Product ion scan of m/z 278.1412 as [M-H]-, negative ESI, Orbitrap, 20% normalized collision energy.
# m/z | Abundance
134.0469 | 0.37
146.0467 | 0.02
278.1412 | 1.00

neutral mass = 279.1484
formula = C16H17N5
precursor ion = C16H16N5-
fragments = 134.0469 C5H4N5-
rdbe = 11
groups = benzene ring; pyrazole; pyrimidine
smiles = c1ccc2c(c1)CCCC2CNc1ncnc2[nH]ncc12
